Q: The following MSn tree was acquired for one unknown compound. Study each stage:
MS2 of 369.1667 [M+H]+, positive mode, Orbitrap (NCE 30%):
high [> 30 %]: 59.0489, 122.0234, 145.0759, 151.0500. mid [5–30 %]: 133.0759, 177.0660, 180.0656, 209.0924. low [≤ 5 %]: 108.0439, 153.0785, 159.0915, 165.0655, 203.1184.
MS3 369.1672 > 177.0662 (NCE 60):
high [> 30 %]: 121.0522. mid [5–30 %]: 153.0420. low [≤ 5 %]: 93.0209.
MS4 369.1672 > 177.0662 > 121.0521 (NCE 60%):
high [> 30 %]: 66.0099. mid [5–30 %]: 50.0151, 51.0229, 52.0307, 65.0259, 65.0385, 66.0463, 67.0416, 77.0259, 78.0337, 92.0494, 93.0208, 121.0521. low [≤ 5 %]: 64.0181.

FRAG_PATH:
C18H21N6O3+ -(C9H12N4O)-> C9H9N2O2+ -(C2H2NO)-> C7H7NO+
1. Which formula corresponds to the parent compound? C18H20N6O3
2. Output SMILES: COCCOc1cc(C(=O)NCc2nnnn2-c2ccc(C)cc2)ccn1
